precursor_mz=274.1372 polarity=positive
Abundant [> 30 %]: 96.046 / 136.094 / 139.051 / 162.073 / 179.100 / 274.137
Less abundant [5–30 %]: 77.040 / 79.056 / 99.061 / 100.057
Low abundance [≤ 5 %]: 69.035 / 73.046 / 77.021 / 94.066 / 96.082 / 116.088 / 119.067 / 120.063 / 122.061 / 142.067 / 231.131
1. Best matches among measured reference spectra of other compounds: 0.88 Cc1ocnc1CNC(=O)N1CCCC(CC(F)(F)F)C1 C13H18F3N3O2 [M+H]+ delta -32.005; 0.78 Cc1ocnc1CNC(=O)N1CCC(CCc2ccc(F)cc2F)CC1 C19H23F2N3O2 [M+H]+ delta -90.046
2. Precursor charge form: [M+H]+
3. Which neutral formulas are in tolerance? C11H22ClF2NO2 (-2.9 ppm), C12H17F2N3O2 (+3.8 ppm), C11H19N3O5 (-9.3 ppm), C7H15F4N7 (-9.5 ppm); 15 CHNOPSFCl formulas within 10 ppm
4. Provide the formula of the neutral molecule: C12H17F2N3O2
5. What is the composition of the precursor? C12H18F2N3O2+
6. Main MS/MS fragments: 179.100 C7H13F2N2O+, 162.073 C7H10F2NO+, 139.051 C6H7N2O2+, 136.094 C6H12F2N+, 120.063 C5H8F2N+, 116.088 C6H11FN+, 100.057 C5H7FN+, 99.061 C6H8F+
7. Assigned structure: Cc1ocnc1CNC(=O)N1CCC(C(F)F)CC1
8. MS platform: Bruker timsTOF Pro 2
9. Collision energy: 20/40/60 eV combined
